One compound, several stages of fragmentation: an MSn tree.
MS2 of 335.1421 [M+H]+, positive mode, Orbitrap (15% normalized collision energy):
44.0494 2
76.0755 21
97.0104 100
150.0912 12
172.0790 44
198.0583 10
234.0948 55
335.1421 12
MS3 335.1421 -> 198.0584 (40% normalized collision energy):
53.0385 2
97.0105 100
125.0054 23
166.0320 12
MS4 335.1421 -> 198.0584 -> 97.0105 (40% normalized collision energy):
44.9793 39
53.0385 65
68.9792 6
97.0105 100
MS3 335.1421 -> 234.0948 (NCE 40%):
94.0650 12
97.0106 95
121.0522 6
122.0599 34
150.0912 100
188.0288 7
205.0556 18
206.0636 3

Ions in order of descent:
C17H23N2O3S+ -(C8H11NO)-> C9H12NO2S+ -(C4H7NO2)-> C5H5S+
Molecular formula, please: C17H22N2O3S. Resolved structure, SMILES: CCOc1ccccc1NC(=O)N(CCOC)Cc1ccsc1.
